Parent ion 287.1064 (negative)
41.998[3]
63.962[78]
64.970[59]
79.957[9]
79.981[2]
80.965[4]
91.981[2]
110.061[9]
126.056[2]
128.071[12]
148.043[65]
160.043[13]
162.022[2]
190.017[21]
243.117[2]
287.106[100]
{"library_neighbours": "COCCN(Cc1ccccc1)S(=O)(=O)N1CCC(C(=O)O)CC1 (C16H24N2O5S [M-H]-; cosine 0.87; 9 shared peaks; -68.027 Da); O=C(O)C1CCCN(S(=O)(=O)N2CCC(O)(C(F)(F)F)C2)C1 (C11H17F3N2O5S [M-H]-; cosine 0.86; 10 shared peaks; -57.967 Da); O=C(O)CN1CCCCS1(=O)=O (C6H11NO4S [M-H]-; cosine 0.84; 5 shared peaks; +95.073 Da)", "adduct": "[M-H]-", "formula": "C12H20N2O4S", "precursor_ion": "C12H19N2O4S-", "fragments": "190.017 C6H8NO4S-; 160.043 C6H10NO2S-; 148.043 C5H10NO2S-; 128.071 C6H10NO2-; 110.061 C6H8NO-; 79.957 O3S-; 64.970 HO2S-; 63.962 O2S-", "groups": "carboxylic acid; sulfonamide; piperidine", "smiles": "C=CCN(CC=C)S(=O)(=O)N1CCC(C(=O)O)CC1", "name": "1-[bis(prop-2-en-1-yl)sulfamoyl]piperidine-4-carboxylic acid", "instrument": "Orbitrap ID-X", "collision_energy": "NCE 20/30/60 merged"}
